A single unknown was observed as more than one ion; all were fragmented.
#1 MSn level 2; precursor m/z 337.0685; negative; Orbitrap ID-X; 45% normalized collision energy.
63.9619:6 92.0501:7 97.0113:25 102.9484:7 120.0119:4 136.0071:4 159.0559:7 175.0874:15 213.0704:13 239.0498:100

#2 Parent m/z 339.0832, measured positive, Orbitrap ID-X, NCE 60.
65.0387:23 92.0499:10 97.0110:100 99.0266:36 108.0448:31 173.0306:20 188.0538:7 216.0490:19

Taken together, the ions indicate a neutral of 338.0758 from 337.0685 as [M-H]-, 338.0759 from 339.0832 as [M+H]+.
Formula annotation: C15H18N2O3S2. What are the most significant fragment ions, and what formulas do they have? from the [M-H]- precursor, 239.0498 C10H11N2O3S-; 213.0704 C9H13N2O2S-; 97.0113 C5H5S-; 92.0501 C6H6N-; 63.9619 O2S-. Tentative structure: CC(C)NS(=O)(=O)c1ccc(NC(=O)Cc2cccs2)cc1.
